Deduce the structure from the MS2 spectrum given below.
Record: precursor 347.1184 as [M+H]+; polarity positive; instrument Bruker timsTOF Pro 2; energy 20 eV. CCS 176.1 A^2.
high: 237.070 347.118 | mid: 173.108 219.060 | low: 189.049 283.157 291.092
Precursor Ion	C16H19N4O3S+
Formula	C16H18N4O3S
Rdbe	10
Groups	benzene ring; imidazole
Smiles	CCc1nc(CS(=O)(=O)c2nccn2-c2cccc(C)c2C)no1
Name	3-({[1-(2,3-dimethylphenyl)-1H-imidazol-2-yl]sulfonyl}methyl)-5-ethyl-1,2,4-oxadiazole
